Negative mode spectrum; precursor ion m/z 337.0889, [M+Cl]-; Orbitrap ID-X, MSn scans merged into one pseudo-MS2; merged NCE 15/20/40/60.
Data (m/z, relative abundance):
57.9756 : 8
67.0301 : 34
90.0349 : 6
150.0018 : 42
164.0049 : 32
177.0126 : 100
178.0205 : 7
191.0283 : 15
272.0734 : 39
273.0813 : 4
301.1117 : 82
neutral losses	ClH (hydrogen chloride) to 301.1117
formula	C15H18N4OS
smiles	n1c(NCCCn2ccnc2)sc2cccc(OCC)c12
